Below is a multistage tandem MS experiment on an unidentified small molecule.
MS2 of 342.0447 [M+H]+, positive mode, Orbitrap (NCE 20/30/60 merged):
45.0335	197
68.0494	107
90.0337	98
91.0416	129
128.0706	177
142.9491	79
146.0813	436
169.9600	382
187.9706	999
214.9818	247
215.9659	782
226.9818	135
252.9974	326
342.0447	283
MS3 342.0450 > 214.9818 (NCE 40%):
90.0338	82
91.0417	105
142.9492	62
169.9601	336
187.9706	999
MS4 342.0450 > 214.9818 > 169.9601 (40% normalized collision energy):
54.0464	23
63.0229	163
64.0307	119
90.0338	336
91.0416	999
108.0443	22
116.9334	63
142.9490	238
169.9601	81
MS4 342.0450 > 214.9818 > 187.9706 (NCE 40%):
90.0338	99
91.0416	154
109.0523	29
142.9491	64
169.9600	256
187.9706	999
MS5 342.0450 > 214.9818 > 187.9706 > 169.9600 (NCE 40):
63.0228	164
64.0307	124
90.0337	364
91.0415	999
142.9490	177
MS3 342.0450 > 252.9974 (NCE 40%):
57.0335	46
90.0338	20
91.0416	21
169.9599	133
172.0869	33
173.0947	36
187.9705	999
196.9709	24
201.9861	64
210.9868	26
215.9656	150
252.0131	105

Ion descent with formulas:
C13H17BrN3O3+ -(C6H9NO2)-> C7H8BrN2O+ -(CH3NO)-> C6H5BrN+
C13H17BrN3O3+ -(C6H9NO2)-> C7H8BrN2O+ -(CHN)-> C6H7BrNO+ -(H2O)-> C6H5BrN+
C13H17BrN3O3+ -(C3H7NO2)-> C10H10BrN2O+
FORMULA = C13H16BrN3O3
SMILES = COCC(=O)NC1CN(C(=O)c2nc(C)ccc2Br)C1
